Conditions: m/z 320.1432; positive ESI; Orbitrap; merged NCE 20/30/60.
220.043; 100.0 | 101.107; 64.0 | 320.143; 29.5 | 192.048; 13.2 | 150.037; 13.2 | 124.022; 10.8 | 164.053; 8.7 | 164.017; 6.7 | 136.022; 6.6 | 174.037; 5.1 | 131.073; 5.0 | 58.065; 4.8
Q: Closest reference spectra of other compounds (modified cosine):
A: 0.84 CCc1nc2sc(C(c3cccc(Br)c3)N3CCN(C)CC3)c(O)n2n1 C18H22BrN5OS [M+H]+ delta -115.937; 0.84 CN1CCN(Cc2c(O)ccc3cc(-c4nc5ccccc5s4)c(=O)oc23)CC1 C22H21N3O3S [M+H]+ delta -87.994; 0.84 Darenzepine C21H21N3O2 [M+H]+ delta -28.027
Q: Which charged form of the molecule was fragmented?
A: [M+H]+
Q: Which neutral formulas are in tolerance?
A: C24H17N (-0.6 ppm), C8H23ClFN7OS (+0.6 ppm), C12H24ClF2NO4 (-0.8 ppm), C16H21N3O2S (+1.5 ppm); 21 CHNOPSFCl formulas within 5 ppm
Q: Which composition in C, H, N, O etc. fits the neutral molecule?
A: C16H21N3O2S
Q: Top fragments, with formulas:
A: 220.043 C11H10NO2S+, 192.048 C10H10NOS+, 101.107 C5H13N2+
Q: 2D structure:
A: CN1CCN(C(=O)CC2CSc3ccccc3NC2=O)CC1
